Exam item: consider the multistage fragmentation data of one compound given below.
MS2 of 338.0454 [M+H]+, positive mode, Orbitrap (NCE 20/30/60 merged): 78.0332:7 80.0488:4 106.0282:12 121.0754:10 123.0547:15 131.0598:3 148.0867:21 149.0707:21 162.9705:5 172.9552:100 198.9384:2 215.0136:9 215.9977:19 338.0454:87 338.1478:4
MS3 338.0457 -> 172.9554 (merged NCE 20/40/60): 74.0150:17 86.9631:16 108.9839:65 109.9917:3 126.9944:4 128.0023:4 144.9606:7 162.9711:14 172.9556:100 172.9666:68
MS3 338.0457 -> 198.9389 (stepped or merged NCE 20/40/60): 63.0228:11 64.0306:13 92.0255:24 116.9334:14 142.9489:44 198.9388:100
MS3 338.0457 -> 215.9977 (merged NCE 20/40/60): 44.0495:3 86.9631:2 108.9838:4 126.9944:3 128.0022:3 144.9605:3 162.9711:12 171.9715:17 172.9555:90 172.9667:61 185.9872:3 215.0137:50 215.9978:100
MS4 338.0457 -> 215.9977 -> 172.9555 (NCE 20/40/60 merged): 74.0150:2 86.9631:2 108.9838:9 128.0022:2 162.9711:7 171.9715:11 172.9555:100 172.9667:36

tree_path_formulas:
C15H14Cl2N3O2+ -(C8H11N3O)-> C7H3Cl2O+
C15H14Cl2N3O2+ -(C6H6N2O)-> C9H8Cl2NO+ -(C2H5N)-> C7H3Cl2O+
Formula: C15H13Cl2N3O2
Smiles: O=C(NCCNC(=O)c1ccc(Cl)c(Cl)c1)c1ccncc1
Name: N-{2-[(3,4-dichlorobenzoyl)amino]ethyl}isonicotinamide
